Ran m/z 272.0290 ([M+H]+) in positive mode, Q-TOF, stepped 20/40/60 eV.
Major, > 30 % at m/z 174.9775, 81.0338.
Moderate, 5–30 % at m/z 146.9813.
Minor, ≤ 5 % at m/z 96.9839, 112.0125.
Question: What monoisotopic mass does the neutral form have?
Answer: 271.0212
Question: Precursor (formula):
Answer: C12H9ClF2NO2+
Question: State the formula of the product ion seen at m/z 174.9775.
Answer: C7H2ClF2O+
Question: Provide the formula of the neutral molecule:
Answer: C12H8ClF2NO2
Question: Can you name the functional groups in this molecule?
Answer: amide, benzene ring, furan, aryl fluoride, aryl chloride
Question: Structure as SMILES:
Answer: C(=O)(NCc1ccco1)c1cc(F)c(F)cc1Cl
